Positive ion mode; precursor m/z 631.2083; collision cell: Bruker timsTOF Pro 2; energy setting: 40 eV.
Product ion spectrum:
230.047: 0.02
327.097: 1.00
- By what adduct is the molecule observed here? [2M+Na]+
- Which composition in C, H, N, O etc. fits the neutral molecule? C12H20N2O5S
- What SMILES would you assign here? CS(=O)(=O)N1CCCC(C(=O)N(CC(=O)O)C2CC2)C1
